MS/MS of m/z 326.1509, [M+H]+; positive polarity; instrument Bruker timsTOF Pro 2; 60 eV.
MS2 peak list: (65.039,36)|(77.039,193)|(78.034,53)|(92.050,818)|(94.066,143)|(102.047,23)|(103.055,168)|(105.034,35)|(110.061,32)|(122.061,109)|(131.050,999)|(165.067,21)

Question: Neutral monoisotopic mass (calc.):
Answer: 325.1426
Question: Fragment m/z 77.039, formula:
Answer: C6H5+
Question: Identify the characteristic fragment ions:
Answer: 77.039 = phenyl
Question: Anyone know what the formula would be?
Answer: C18H19N3O3
Question: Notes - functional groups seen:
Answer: methoxy; urea; benzene ring; pyridine; furan
Question: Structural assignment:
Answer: COc1ncccc1CNC(=O)N(C)Cc1cc2ccccc2o1
